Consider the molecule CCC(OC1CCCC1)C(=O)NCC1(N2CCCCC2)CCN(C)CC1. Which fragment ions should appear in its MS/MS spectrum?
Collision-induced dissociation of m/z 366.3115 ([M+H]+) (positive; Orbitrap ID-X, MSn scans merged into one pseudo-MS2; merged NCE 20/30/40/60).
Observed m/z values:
44.049 / 16 "C2H6N+", 59.049 / 30 "C3H7O+", 67.054 / 6 "C5H7+", 69.070 / 11 "C5H9+", 84.081 / 34 "C5H10N+", 109.101 / 6 "C8H13+", 110.096 / 45 "C7H12N+", 170.118 / 11 "C9H16NO2+", 213.160 / 16 "C11H21N2O2+", 238.180 / 12 "C14H24NO2+", 281.222 / 100 "C16H29N2O2+", 366.311 / 20 "C21H40N3O2+"
